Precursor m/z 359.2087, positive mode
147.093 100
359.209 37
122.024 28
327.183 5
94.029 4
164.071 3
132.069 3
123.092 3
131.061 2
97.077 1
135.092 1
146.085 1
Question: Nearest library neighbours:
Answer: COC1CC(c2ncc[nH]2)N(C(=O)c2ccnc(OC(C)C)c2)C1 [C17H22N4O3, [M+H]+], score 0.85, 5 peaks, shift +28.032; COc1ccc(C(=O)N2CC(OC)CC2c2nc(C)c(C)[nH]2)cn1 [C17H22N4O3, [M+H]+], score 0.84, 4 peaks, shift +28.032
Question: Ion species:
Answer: [M+H]+
Question: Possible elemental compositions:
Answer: C12H32ClN6O2P (+0.4 ppm), C19H26N4O3 (+2.6 ppm), C14H26F4N4O2 (+6.2 ppm); 43 CHNOPSFCl formulas within 10 ppm
Question: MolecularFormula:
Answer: C19H26N4O3
Question: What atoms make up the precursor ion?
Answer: C19H27N4O3+
Question: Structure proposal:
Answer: COC1CC(c2nc(C)c(C)[nH]2)N(C(=O)c2ccc(OC(C)C)nc2)C1
Question: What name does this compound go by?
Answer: 5-[(2S,4R)-2-(4,5-dimethyl-1H-imidazol-2-yl)-4-methoxypyrrolidine-1-carbonyl]-2-(propan-2-yloxy)pyridine
Question: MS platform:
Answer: Bruker timsTOF Pro 2
Question: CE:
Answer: 20/40/60 eV combined
Question: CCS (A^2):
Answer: 196.1
